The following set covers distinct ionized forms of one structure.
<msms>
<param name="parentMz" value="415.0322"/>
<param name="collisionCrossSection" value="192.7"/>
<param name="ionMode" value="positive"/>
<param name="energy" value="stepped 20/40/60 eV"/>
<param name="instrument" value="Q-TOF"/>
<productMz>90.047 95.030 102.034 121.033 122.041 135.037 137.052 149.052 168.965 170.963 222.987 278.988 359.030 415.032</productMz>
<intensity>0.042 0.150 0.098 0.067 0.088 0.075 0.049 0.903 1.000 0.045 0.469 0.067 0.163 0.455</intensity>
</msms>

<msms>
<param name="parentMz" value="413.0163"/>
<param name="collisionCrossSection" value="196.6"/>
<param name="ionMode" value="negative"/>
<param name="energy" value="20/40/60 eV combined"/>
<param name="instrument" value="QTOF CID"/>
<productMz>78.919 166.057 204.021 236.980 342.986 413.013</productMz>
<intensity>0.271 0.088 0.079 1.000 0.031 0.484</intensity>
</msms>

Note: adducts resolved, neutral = 414.0249 from 415.0322 as [M+H]+; 414.0236 from 413.0163 as [M-H]-.
1. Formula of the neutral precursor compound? C17H12BrFN6O
2. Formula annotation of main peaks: from the [M+H]+ precursor, 168.965 C7H6Br+, 149.052 C8H6FN2+, 137.052 C7H6FN2+, 135.037 C7H4FN2+, 95.030 C6H4F+
3. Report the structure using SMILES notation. Fc1ccccc1-c1noc(Cn2nnnc2Cc2ccc(Br)cc2)n1
